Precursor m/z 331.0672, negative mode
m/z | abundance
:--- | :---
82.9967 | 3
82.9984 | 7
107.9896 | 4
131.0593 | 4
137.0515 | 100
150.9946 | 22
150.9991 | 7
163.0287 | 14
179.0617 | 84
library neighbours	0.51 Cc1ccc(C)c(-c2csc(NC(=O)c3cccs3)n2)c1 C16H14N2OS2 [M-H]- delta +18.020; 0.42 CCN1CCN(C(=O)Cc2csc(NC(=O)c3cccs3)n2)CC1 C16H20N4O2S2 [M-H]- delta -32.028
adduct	[M-H]-
formula	C15H13FN4O2S
fragments	137.0515 C7H6FN2-
groups	amide, aniline nitrogen, benzene ring, thiophene, aryl fluoride
smiles	CC(=O)Nc1ccc(F)c(NCc2noc(-c3ccsc3)n2)c1
name	N-[4-fluoro-3-({[5-(thiophen-3-yl)-1,2,4-oxadiazol-3-yl]methyl}amino)phenyl]acetamide
instrument	Bruker timsTOF Pro 2
collision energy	40 eV
ccs	172.1
